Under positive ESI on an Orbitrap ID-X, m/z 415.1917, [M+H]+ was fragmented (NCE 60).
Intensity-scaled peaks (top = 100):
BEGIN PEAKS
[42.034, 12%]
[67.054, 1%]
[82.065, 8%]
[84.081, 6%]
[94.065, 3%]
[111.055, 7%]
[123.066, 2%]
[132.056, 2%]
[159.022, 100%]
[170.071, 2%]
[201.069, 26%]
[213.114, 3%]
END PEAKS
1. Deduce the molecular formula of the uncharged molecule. C20H26N6O2S
2. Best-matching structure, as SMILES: Cc1c(S(=O)(=O)N2CCC3CN(c4ccc(C#N)cn4)CC32)c(C)nn1C(C)C
